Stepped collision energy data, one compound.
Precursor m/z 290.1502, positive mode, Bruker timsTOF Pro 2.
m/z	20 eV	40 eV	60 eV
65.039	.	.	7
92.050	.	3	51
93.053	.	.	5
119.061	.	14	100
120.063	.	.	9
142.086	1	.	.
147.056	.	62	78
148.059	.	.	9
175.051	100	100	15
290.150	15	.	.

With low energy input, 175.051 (C9H7N2O2+) is the prominent product ion; with high energy input, 119.061 (C7H7N2+) is.
ADDUCT: [M+H]+
FRAGMENTS: 175.051 C9H7N2O2+, 147.056 C8H7N2O+, 119.061 C7H7N2+
FORMULA: C15H19N3O3
SMILES: C1(C)CN(C(=O)c2ccc3c(c2)[nH]c(=O)n3C)CC(C)O1
